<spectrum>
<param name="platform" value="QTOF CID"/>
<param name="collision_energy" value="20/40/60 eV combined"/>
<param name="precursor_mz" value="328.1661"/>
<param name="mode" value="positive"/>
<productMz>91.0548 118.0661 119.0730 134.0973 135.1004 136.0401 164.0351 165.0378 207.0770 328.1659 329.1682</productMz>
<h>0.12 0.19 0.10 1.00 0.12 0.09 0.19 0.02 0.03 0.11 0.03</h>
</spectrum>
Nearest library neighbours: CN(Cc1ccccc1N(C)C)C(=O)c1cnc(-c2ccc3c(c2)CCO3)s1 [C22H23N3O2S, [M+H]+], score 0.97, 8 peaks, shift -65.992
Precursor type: [M+H]+
What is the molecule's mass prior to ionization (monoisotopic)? 327.1583
Which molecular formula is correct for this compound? C18H21N3O3
Hallmark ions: 91.0548 = benzyl/tropylium
SMILES: c1ccc(N(C)C)c(CN(C)C(=O)c2cc(C(=O)O)cnc2C)c1
